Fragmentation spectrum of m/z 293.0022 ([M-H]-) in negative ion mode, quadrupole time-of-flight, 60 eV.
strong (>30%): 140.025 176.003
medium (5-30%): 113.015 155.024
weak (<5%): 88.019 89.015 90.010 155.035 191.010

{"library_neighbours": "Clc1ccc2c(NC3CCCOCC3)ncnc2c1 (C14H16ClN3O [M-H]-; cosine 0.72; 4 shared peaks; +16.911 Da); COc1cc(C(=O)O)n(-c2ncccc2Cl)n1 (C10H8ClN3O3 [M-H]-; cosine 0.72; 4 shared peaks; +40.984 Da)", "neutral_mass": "294.0091", "formula": "C10H7ClN6OS", "groups": "amide, thioether, benzene ring, pyrimidine, aryl chloride", "smiles": "c12cc(Cl)ccc1nc(SCC(N)=O)n1nnnc21"}
